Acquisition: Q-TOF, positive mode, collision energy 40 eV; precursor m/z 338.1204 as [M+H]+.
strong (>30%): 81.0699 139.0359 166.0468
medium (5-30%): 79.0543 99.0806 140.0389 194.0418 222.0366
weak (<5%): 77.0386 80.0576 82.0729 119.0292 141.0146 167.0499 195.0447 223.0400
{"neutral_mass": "337.1126", "precursor_ion": "C17H18F2NO4+", "fragments": "166.0468 C9H6F2N+, 81.0699 C6H9+, 79.0543 C6H7+", "diagnostic_ions": "77.0386 = phenyl", "formula": "C17H17F2NO4", "rdbe": "9", "groups": "ester, benzene ring, aryl fluoride", "smiles": "O=C(Cc1coc(-c2ccc(F)c(F)c2)n1)OCC1CCCCO1"}
